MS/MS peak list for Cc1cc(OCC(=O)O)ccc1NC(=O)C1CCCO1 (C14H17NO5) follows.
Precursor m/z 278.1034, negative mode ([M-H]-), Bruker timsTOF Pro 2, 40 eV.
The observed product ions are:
high: 121.054 220.099 | mid: 134.025 147.082 148.040 177.092 205.075 | low: 107.051 120.045 132.046 161.048
Ion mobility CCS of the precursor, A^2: 177.1
